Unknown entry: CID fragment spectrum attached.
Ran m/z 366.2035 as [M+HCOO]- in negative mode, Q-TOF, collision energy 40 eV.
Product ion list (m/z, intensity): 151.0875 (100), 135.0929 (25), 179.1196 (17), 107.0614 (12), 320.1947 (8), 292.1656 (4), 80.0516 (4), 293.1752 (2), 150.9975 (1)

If [M+HCOO]- is correct, the neutral compound is 366.2035 - 44.9982 = 321.2053 Da.
Of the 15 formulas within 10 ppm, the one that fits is C17H27N3O3 (+0.2 ppm, RDBE 6).
Fragment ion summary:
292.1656 C15H22N3O3-, loss of C3H6O2
179.1196 C10H15N2O-, loss of C8H13NO4
151.0875 C8H11N2O-, loss of C10H17NO4
135.0929 C8H11N2-, loss of C10H17NO5
107.0614 C6H7N2-, loss of C12H21NO5
80.0516 C5H6N-, loss of C13H22N2O5
Explained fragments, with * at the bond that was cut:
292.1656 *n1nc2c(c1C(=O)NCCC1CC(O)C1)CC(C)OC2C
179.1196 *c1c2c(nn1CC)C(C)OC(C)C2
151.0875 *c1c2c(nn1*)C(C)OC(C)C2
All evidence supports C17H27N3O3 with the connectivity CCn1nc2c(c1C(=O)NCCC1CC(O)C1)CC(C)OC2C.
